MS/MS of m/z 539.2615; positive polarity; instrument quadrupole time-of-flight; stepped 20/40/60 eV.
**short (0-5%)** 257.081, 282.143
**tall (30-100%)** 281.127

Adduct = [2M+Na]+
Formula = C15H18N2O2
Precursor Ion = C30H36N4NaO4+
